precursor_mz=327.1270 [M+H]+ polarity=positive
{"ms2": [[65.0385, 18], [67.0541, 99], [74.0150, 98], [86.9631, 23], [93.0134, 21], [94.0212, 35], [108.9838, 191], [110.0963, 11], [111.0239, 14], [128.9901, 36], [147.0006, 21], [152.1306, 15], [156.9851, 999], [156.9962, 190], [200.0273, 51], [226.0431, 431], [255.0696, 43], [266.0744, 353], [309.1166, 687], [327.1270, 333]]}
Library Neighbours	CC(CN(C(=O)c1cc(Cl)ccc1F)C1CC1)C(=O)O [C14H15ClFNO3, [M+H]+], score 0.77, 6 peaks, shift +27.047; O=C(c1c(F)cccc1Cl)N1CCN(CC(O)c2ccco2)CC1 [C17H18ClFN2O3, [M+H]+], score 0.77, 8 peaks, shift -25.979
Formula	C16H20ClFN2O2
Groups	amide, alcohol, tertiary amine, benzene ring, piperazine, aryl fluoride, aryl chloride
Smiles	O=C(c1c(F)cccc1Cl)N1CCN(CC(O)C2CC2)CC1
Instrument	Orbitrap ID-X, MSn scans merged into one pseudo-MS2
Collision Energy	merged NCE 20/30/40/60
